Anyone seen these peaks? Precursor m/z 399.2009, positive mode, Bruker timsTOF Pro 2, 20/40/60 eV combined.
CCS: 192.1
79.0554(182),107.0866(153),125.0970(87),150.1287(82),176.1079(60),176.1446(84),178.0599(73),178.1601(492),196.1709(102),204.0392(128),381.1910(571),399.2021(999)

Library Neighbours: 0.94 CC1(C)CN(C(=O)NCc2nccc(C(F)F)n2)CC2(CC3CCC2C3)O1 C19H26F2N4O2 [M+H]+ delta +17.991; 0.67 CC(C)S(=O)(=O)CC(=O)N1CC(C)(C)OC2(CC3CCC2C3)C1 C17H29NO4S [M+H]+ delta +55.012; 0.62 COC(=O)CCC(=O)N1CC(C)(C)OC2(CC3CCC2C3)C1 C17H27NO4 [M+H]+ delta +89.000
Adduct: [M+H]+
Neutral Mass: 398.1930
Formula: C19H25F3N4O2
Fragments: 381.1910 C19H24F3N4O+; 204.0392 C7H5F3N3O+; 196.1709 C12H22NO+; 125.0970 C8H13O+
Groups: urea, morpholine, pyrimidine, trifluoromethyl
Smiles: CC1(C)CN(C(=O)NCc2nccc(C(F)(F)F)n2)CC2(CC3CCC2C3)O1
